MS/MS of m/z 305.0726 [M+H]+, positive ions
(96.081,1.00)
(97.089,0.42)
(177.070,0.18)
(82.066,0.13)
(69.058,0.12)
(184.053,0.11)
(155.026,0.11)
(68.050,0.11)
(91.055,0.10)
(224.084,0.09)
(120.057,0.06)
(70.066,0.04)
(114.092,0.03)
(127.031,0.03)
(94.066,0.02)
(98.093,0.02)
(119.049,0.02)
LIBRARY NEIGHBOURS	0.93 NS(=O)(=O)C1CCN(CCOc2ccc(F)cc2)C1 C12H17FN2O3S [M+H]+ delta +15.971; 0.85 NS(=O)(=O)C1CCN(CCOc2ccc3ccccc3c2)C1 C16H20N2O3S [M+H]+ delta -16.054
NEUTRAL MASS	304.0648
FORMULA	C12H17ClN2O3S
PRECURSOR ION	C12H18ClN2O3S+
FRAGMENTS	177.070 C6H13N2O2S+; 97.089 C6H11N+; 96.081 C6H10N+; 82.066 C5H8N+; 69.058 C4H7N+
SMILES	NS(=O)(=O)C1CCN(CCOc2ccccc2Cl)C1
INSTRUMENT	Bruker timsTOF Pro 2
COLLISION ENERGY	40 eV
CCS	165.2
